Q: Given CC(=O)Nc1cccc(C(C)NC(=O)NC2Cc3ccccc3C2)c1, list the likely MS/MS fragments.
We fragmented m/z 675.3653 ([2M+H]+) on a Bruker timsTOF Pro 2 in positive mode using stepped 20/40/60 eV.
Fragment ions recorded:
peakList = [(338.1867,1.000),(179.1184,0.052),(177.1030,0.108),(162.0920,0.271),(134.0974,0.996),(120.0819,0.028),(117.0707,0.444)]
